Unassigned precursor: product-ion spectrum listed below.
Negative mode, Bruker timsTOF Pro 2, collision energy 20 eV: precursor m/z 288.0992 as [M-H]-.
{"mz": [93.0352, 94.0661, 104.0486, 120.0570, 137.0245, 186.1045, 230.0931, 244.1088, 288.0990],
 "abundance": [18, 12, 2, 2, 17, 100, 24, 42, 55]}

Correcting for [M-H]-, the parent compound comes out at 288.0992 + 1.0073 = 289.1065 Da.
Within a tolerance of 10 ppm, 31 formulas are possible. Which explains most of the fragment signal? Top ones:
C14H15N3O4 +0.8 ppm, 100%
C11H16FN3O5 -3.2 ppm, 100%
C8H16N7O3P +4.3 ppm, 100%
Rather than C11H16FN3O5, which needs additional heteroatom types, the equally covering C14H15N3O4 is selected (+0.8 ppm, RDBE 9).
Assign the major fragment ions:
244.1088 C13H14N3O2-, loss of carbon dioxide (CO2)
230.0931 C12H12N3O2-, loss of C2H2O2
186.1045 C11H12N3-, loss of C3H2O4
137.0245 C7H5O3-, loss of C7H9N3O
93.0352 C6H5O-, loss of C8H9N3O3
Substructures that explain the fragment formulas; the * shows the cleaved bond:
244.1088 *c1cccc(OCC(=O)Nc2c(C)n[nH]c2C)c1
137.0245 *Oc1cccc(C(=O)O)c1
93.0352 *Oc1cccc(*)c1
Everything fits Cc1n[nH]c(C)c1NC(=O)COc1cccc(C(=O)O)c1, a C14H15N3O4 molecule.
